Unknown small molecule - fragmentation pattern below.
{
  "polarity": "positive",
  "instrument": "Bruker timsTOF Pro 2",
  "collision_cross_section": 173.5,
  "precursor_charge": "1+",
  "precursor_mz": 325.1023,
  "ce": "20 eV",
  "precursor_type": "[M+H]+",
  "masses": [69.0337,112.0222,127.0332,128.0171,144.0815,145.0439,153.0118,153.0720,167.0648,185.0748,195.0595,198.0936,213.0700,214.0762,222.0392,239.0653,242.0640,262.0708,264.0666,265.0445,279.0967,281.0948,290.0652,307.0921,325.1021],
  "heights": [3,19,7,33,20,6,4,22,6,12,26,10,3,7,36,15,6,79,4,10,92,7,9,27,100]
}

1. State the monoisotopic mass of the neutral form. 324.0944
2. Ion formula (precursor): C15H18FN2O3S+
3. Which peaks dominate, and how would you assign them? 307.0921 C15H16FN2O2S+, 290.0652 C15H13FNO2S+, 279.0967 C14H16FN2OS+, 265.0445 C12H10FN2O2S+, 239.0653 C11H12FN2OS+, 214.0762 C9H14N2O2S+, 185.0748 C8H13N2OS+, 153.0720 C9H10FO+
4. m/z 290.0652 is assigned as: C15H13FNO2S+
5. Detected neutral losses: H2O (water) to 307.0921
6. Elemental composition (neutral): C15H17FN2O3S
7. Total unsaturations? 8
8. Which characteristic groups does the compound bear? amide; alcohol; benzene ring; thiazole; aryl fluoride
9. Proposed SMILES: CCC(Oc1ccccc1F)C(=O)NCc1nc(CO)cs1
